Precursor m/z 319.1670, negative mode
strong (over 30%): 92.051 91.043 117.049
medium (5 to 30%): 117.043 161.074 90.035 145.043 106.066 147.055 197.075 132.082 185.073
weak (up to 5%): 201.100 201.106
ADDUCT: [M-H]-
NEUTRAL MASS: 320.1736
FORMULA: C17H24N2O4
FRAGMENTS: 117.049 C7H5N2-; 92.051 C6H6N-; 91.043 C6H5N-
SMILES: CCCC1(COC)CCCN1C(=O)c1cc(C(=O)O)cnc1C
NAME: 5-[2-(methoxymethyl)-2-propylpyrrolidine-1-carbonyl]-6-methylpyridine-3-carboxylic acid
INSTRUMENT: Bruker timsTOF Pro 2
COLLISION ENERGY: 60 eV
CCS: 185.2
